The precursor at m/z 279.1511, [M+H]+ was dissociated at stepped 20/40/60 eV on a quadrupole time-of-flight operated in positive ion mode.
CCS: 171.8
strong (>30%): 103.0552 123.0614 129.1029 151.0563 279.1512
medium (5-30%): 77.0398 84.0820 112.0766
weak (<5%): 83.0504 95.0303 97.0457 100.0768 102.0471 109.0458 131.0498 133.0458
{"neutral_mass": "278.1431", "precursor_ion": "C15H20FN2O2+", "fragments": "151.0563 C9H8FO+; 129.1029 C6H13N2O+; 123.0614 C8H8F+", "formula": "C15H19FN2O2", "rdbe": "7", "groups": "amide; secondary amine; benzene ring; pyrrolidine; aryl fluoride", "smiles": "CC1CNCC1C(=O)NC1CCOc2c(F)cccc21"}
